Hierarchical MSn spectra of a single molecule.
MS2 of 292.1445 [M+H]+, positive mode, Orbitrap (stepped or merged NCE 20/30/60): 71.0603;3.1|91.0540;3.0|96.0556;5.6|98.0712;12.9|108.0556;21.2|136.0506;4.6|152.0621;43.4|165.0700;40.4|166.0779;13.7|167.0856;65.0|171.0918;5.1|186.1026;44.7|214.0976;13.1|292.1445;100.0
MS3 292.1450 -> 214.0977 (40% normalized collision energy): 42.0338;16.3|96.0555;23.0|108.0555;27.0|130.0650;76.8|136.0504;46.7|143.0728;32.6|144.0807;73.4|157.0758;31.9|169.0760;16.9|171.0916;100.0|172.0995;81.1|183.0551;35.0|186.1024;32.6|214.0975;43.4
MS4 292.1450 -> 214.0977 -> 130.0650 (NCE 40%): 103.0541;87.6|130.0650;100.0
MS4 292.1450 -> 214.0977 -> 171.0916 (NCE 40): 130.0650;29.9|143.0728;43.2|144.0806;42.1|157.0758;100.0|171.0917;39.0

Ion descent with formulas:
C18H18N3O+ -(C6H6)-> C12H12N3O+ -(CHNO)-> C11H11N2+
1. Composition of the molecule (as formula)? C18H17N3O
2. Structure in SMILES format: Cn1cc(NC(=O)C(c2ccccc2)c2ccccc2)cn1
